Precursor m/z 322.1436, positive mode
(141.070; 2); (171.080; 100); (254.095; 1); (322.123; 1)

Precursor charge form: [M+H]+
Possible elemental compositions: C12H20F5NO3 (0.0 ppm), C20H19NO3 (-0.5 ppm), C7H22Cl2FN9 (+1.2 ppm), C9H21F2N3O7 (+4.9 ppm), C9H22ClF2N5O3 (-5.0 ppm); 22 CHNOPSFCl formulas within 5 ppm
Predicted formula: C20H19NO3
Which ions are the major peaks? 171.080 C12H11O+
Substructures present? carboxylic acid, methoxy, secondary amine, benzene ring
Putative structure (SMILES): COc1ccc2ccccc2c1CNCc1ccc(C(=O)O)cc1
Library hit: 4-({[(2-methoxy-1-naphthyl)methyl]amino}methyl)benzoic acid
Instrument: Orbitrap ID-X
CE: NCE 20%
